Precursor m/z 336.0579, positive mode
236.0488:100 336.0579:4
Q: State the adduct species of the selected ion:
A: [M+H]+
Q: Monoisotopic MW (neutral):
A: 335.0511
Q: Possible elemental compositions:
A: C13H13N5O2S2 (-1.3 ppm), C8H16F2N3O5PS (-3.0 ppm), C21H6FN3O (+3.4 ppm); 49 CHNOPSFCl formulas within 5 ppm
Q: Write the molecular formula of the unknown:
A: C13H13N5O2S2
Q: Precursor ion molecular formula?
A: C13H14N5O2S2+
Q: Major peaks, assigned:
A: 236.0488 C10H10N3O2S+
Q: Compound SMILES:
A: CCn1c(SCC(=O)Nc2nccs2)nnc1-c1ccco1
Q: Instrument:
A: Orbitrap ID-X
Q: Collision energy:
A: NCE 15
